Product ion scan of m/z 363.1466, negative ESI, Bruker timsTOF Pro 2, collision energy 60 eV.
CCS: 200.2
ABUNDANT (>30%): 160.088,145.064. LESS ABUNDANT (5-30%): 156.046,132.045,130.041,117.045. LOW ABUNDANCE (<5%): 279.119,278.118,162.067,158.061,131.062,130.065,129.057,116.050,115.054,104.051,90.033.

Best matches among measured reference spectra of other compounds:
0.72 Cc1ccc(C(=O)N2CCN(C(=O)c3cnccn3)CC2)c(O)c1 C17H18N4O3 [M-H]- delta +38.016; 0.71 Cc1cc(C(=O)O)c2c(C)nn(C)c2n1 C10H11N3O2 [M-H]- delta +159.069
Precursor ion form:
[M-H]-
Best-fit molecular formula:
C20H20N4O3
Structural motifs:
carboxylic acid, amide, benzene ring, pyridine, pyrazole
Compound:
rac-(1R,2R)-2-(4-{1,3,6-trimethyl-1H-pyrazolo[3,4-b]pyridine-4-amido}phenyl)cyclopropane-1-carboxylic acid
Identify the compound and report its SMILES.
Cc1cc(C(=O)Nc2ccc(C3CC3C(=O)O)cc2)c2c(C)nn(C)c2n1
